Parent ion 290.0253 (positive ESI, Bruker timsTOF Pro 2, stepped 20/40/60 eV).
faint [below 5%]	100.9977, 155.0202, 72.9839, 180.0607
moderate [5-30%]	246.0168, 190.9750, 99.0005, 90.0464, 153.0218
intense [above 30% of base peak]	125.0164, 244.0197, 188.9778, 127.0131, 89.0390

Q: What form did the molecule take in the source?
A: [M+H]+
Q: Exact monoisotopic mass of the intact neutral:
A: 289.0176
Q: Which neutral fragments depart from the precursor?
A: CH2O2 (formic acid (or H2O + CO)) to 244.0197
Q: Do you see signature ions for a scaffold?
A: 125.0164 = chlorobenzyl
Q: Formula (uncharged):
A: C11H12ClNO4S
Q: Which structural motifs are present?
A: carboxylic acid; sulfonamide; benzene ring; aryl chloride
Q: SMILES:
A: Cc1cc(S(=O)(=O)N2CCC2C(=O)O)ccc1Cl
